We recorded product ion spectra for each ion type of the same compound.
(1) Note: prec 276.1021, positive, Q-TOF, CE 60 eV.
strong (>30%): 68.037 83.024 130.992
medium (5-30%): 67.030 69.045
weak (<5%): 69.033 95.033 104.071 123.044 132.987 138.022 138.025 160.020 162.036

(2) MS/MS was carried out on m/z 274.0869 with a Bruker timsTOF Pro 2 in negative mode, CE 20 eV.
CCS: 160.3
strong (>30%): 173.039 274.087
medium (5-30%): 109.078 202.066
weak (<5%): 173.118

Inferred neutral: 275.0948 from 276.1021 as [M+H]+, 275.0942 from 274.0869 as [M-H]-
Which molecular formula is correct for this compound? C10H17N3O4S. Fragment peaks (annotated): from the [M-H]- precursor, 202.066 C7H12N3O2S-, 173.039 C6H9N2O2S-, 109.078 C6H9N2-. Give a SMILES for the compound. CC(C(=O)O)N(C)S(=O)(=O)c1cnn(C(C)C)c1.
